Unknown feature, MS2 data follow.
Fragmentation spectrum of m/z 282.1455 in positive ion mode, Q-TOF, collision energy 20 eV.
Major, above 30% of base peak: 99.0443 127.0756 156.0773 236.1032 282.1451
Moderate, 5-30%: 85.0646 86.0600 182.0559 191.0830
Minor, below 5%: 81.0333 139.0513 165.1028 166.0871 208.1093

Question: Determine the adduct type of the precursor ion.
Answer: [M+H]+
Question: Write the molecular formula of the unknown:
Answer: C13H19N3O4
Question: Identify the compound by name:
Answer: 4-(3-ethoxycyclobutanecarbonyl)-3-(1,2,4-oxadiazol-3-yl)morpholine
Question: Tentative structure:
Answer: O=C(C1CC(OCC)C1)N1CCOCC1c1ncon1
